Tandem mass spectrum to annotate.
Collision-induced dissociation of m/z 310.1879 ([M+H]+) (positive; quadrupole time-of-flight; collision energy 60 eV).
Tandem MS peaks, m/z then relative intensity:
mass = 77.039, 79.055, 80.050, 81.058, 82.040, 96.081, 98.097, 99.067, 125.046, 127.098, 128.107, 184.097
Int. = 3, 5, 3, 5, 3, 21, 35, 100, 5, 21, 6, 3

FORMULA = C14H23N5O3
GROUPS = amide, lactam, methoxy
SMILES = CCn1nc(C)nc1NC(=O)CN1CCCCC(OC)C1=O
